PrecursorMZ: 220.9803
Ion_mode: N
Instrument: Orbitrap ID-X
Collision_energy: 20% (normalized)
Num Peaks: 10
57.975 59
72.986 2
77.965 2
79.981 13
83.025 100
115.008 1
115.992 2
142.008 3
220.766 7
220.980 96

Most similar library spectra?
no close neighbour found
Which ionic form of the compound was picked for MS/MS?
[M-H]-
Neutral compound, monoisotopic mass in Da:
221.9881
Composition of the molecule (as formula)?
C4H6N4O3S2
Formula, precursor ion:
C4H5N4O3S2-
Peak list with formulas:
79.981 H2NO2S-
Molecule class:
Organoheterocyclic compounds > Azoles > Thiadiazoles
Which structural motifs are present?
amide, sulfonamide
Resolved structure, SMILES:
CC(=O)Nc1nnc(S(N)(=O)=O)s1
What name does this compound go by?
acetazolamide
